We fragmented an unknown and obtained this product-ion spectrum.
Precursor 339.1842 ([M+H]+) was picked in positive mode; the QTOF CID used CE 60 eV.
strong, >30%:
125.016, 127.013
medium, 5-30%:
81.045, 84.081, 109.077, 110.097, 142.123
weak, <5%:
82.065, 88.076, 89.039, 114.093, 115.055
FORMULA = C18H27ClN2O2
SMILES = C(C)(C)(C(=O)NC1CCCN(CCOC)C1)c1ccccc1Cl
